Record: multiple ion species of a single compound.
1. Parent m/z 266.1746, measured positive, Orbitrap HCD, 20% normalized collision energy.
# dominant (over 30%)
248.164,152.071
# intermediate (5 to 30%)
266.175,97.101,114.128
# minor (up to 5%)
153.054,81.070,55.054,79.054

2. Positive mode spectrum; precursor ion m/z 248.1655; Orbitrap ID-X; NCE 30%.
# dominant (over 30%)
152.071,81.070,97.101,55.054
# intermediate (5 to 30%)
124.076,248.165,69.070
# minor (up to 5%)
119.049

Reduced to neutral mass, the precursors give 265.1673 from 266.1746 as [M+H]+, 265.1688 from 248.1655 as [M+H-H2O]+.
Formula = C15H23NO3
Fragments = from the [M+H]+ precursor, 248.164 C15H22NO2+; 153.054 C8H9O3+; 152.071 C8H10NO2+; 114.128 C7H16N+; 97.101 C7H13+
Smiles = N(C(=O)C1CC=CCC1C(=O)O)C1CCC(C)CC1
